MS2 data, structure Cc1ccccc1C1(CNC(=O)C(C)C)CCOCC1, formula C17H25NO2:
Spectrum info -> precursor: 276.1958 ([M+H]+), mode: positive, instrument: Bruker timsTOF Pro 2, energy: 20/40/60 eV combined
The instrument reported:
276.1964 80 C17H26NO2+
184.1341 27 C10H18NO2+
171.1174 52 C13H15+
143.0864 100 C11H11+
128.0627 51 C10H8+
105.0706 100 C8H9+
97.0655 33 C6H9O+
88.0761 69 C4H10NO+
CCS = 165.2
